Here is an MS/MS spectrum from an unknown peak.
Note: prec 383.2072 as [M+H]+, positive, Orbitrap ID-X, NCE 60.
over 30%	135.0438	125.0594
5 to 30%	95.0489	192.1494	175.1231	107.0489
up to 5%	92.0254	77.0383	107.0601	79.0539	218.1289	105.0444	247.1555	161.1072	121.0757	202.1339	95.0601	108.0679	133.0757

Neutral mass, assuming [M+H]+: 383.2072 - 1.0073 = 382.1999 Da.
Candidates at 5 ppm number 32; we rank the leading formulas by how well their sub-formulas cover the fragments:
C15H27N8O2P +1.2 ppm, 100%
C21H26N4O3 -1.5 ppm, 100%
C14H23FN10O2 +2.6 ppm, 100%
C14H26N10OS -3.3 ppm, 100%
Tie-break: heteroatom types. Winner C21H26N4O3 (-1.5 ppm, RDBE 11); runner-up C15H27N8O2P needs more element kinds.
Formulas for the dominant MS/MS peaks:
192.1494 C11H18N3+, loss of C10H9NO3
175.1231 C11H15N2+, loss of C10H12N2O3
135.0438 C8H7O2+, loss of C13H20N4O; methylenedioxybenzyl or methoxybenzoyl
107.0489 C7H7O+, loss of C14H20N4O2
95.0489 C6H7O+, loss of C15H20N4O2
Structural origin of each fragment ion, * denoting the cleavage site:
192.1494 *NCC1CCN(c2ccncc2)CC1
175.1231 *CC1CCN(c2ccncc2)CC1
135.0438 *C(=O)c1cccc(OC)c1
107.0489 *c1cccc(OC)c1
What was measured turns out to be COc1cccc(C(=O)NCC(=O)NCC2CCN(c3ccncc3)CC2)c1, i.e. C21H26N4O3.
